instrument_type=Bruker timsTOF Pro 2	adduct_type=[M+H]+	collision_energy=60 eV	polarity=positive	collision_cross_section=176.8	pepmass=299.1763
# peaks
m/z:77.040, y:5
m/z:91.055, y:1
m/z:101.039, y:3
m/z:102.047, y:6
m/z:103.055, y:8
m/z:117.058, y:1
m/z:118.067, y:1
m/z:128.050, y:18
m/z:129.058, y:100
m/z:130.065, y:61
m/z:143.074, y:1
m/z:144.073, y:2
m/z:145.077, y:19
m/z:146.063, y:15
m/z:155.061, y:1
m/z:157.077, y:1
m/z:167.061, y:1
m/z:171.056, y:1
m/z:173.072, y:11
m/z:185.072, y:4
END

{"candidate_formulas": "C16H27O3P (-2.5 ppm), C18H22N2O2 (+3.0 ppm), C15H26ClF3 (+5.1 ppm), C13H28FO4P (-6.4 ppm); 24 CHNOPSFCl formulas within 10 ppm", "formula": "C18H22N2O2", "smiles": "CCC1(CNC(=O)c2ccnc3ccccc23)CCOCC1", "name": "N-[(4-ethyloxan-4-yl)methyl]quinoline-4-carboxamide"}
